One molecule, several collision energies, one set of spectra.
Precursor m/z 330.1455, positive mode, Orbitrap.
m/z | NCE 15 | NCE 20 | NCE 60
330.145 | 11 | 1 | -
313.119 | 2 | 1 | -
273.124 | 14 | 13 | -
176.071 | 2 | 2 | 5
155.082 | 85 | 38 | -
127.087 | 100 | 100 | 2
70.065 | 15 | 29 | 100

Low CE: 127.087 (C6H11N2O+) most intense. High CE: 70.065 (C4H8N+) most intense.
1. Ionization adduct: [M+H]+
2. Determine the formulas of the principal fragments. 273.124 C15H17N2O3+; 155.082 C7H11N2O2+; 127.087 C6H11N2O+; 70.065 C4H8N+
3. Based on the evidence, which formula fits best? C17H19N3O4
4. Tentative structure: C1CC(C(=O)Nc2ccc3c(C)cc(=O)oc3c2)N(C(=O)CN)C1
